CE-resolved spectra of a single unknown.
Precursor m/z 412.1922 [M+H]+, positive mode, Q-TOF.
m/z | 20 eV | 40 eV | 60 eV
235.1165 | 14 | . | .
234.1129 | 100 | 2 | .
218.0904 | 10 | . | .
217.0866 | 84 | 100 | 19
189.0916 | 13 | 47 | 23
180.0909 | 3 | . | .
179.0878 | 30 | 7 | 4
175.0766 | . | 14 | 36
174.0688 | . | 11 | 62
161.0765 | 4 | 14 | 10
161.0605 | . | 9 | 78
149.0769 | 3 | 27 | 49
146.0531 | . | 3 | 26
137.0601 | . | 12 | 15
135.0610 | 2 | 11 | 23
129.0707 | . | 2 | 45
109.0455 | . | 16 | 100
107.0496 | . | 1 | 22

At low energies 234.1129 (C13H16NO3+) dominates the spectrum; 109.0455 (C7H6F+) does so at high energies.
{"formula": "C24H26FNO4", "smiles": "c12cc(OC)ccc1OCCC21CC1C(=O)NC1(c2cccc(F)c2)CCOCC1"}
